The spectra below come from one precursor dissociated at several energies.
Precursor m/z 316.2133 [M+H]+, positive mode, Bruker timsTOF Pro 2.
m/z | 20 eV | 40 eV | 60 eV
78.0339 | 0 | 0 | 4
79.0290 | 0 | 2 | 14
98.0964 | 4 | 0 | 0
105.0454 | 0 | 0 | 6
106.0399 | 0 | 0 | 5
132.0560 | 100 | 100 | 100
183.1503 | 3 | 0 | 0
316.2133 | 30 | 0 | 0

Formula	C17H25N5O
Smiles	CN(CC1CC1)CC1CN(Cc2cnc3cnccn23)CCO1
